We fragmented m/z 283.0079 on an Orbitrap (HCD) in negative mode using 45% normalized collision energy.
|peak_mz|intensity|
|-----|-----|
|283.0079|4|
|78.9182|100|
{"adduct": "[M-H]-", "formula": "C11H13BrN2O2", "precursor_ion": "C11H12BrN2O2-", "fragments": "78.9182 Br-", "smiles": "O=C(O)C1CCN(c2cccc(Br)n2)CC1"}
